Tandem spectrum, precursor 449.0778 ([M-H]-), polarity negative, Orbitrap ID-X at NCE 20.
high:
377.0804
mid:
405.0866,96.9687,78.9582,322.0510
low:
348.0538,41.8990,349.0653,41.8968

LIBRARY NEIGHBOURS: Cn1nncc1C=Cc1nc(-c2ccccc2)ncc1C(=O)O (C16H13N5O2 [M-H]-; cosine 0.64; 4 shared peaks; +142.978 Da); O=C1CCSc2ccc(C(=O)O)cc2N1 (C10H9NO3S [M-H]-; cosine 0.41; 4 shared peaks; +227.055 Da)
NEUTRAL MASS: 450.0853
FORMULA: C17H16FN6O6P
FRAGMENTS: 405.0866 C16H15FN6O4P-
NEUTRAL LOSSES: CO2 (carbon dioxide) to 405.0866
CLASS: Phenylpyridines
SMILES: Cn1nnc(-c2ccc(-c3ccc(N4CC(COP(=O)(O)O)OC4=O)cc3F)cn2)n1
NAME: Tedizolid phosphate
